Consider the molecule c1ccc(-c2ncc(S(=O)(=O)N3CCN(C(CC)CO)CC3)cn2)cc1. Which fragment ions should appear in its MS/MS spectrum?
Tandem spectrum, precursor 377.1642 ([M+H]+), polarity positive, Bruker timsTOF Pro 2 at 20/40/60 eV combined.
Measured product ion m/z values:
strong (>30%): 127.1238 [C7H15N2+] 223.0545 377.1653 [C18H25N4O3S+]
medium (5-30%): 85.0772 [C4H9N2+] 155.1186 [C8H15N2O+] 305.1070 [C14H17N4O2S+]
weak (<5%): 98.0978 [C6H12N+] 104.0501 158.0847 159.0919 257.0965
CCS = 196.6
